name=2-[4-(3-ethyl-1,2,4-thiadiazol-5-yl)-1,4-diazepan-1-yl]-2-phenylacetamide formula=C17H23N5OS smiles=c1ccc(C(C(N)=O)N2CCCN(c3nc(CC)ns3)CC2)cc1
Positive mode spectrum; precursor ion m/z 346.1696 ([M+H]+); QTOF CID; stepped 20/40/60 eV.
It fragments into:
77.0390,3 C6H5+
79.0545,17 C6H7+
91.0544,13 C7H7+
98.0839,2 C5H10N2+
106.0655,62 C7H8N+
113.0171,5 C4H5N2S+
115.0330,4 C4H7N2S+
117.0701,3 C9H9+
134.0604,13 C8H8NO+
141.0484,6 C6H9N2S+
142.0435,3 C5H8N3S+
146.0969,7 C10H12N+
156.0590,3 C6H10N3S+
170.0749,8 C7H12N3S+
182.0752,5 C8H12N3S+
196.0904,6 C9H14N3S+
197.0868,4 C8H13N4S+
213.1168,13 C9H17N4S+
301.1481,29 C16H21N4S+
346.1699,100 C17H24N5OS+
Collision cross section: 173.9
